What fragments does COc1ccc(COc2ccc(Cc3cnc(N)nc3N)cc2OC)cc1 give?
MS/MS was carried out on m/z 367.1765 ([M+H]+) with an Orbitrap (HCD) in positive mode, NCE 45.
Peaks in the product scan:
123.066 : 4 "C5H7N4+"
216.101 : 5
217.109 : 13 "C11H13N4O+"
245.103 : 100 "C12H13N4O2+"
246.111 : 21
